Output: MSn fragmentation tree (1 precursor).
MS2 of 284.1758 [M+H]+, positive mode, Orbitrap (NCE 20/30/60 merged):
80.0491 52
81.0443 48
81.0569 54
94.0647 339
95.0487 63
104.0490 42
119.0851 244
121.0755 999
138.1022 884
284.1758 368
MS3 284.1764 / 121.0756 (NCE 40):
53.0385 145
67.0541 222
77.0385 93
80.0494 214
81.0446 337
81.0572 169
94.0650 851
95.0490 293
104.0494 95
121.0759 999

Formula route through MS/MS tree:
C17H22N3O+, minus C10H13NO gives C7H9N2+
Based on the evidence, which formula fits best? C17H21N3O. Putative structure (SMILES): c1(CC(=O)NC2CCc3[nH]ncc3C2)cccc(CC)c1.
